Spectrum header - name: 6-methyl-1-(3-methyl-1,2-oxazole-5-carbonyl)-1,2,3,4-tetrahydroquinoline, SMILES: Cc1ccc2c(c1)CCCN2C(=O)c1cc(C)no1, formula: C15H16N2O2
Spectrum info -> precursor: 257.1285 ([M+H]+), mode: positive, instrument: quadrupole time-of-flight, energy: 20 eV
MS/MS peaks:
<peaks>
257.1295=100 (C15H17N2O2+)
82.0289=19 (C4H4NO+)
147.1048=14 (C10H13N+)
132.0814=8 (C9H10N+)
187.1240=7 (C12H15N2+)
146.0972=7 (C10H12N+)
174.0919=7 (C11H12NO+)
146.0609=7 (C9H8NO+)
216.1031=4
160.0763=4 (C10H10NO+)
188.1081=3
110.0238=3 (C5H4NO2+)
188.0715=2
229.0977=2 (C13H13N2O2+)
</peaks>
